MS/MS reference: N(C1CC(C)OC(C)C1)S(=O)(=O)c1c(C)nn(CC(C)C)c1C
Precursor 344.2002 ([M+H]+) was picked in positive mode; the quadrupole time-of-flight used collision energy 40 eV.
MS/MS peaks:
```text
m/z 69.0701 h 61
m/z 97.0763 h 195
m/z 159.0228 h 778
m/z 176.0494 h 999
m/z 202.0645 h 64
m/z 232.1120 h 160
m/z 288.1379 h 222
m/z 344.2011 h 88
```
